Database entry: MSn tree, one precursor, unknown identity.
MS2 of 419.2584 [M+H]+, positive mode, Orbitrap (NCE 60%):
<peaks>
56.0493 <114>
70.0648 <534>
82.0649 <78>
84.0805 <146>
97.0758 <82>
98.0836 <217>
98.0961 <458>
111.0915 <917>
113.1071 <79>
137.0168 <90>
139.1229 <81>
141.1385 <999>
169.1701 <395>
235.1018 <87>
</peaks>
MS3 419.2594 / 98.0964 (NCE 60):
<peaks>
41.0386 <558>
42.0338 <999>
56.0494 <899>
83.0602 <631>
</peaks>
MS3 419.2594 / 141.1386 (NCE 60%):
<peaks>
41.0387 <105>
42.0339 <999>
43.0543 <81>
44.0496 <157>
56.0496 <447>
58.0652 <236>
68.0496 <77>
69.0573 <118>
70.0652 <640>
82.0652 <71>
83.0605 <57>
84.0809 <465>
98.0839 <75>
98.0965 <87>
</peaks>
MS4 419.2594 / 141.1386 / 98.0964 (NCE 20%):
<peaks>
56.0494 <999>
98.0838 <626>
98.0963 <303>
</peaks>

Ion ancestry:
C21H35N6OS+, minus C15H23N5OS gives C6H12N+
C21H35N6OS+, minus C13H18N4OS gives C8H17N2+, minus C2H5N gives C6H12N+
1. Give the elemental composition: C21H34N6OS
2. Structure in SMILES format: CC(C)N1CCN(CCCN2CCN(Cc3nc(-c4cccs4)no3)CC2)CC1
